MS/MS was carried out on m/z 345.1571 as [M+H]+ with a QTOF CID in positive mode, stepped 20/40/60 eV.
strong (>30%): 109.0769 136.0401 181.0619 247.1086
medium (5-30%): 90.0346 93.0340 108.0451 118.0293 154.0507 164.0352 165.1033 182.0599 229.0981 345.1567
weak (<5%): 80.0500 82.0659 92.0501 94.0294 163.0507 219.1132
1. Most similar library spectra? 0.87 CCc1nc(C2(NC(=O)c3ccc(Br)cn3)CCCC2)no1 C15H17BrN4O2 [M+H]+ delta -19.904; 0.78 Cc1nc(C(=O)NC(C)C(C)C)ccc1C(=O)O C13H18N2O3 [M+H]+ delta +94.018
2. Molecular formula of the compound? C17H20N4O4
3. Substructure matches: carboxylic acid; amide; pyridine
4. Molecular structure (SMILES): CCc1nc(C2(NC(=O)c3ccc(C(=O)O)c(C)n3)CCCC2)no1
